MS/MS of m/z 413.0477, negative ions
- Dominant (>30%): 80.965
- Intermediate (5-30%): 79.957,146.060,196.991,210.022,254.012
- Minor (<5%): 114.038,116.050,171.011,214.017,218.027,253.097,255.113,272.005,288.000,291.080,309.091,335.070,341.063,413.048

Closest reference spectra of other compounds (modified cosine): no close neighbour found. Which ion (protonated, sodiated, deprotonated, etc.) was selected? [M-H]-. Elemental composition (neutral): C16H18N2O7S2. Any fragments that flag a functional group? 79.957 = SO3 radical anion. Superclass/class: Organic acids and derivatives > Carboxylic acids and derivatives > Amino acids, peptides, and analogues. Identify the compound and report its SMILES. CC1(C)SC2C(NC(=O)C(c3ccccc3)S(=O)(=O)O)C(=O)N2C1C(=O)O. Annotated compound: Sulbenicillin. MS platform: Orbitrap ID-X. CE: NCE 30.
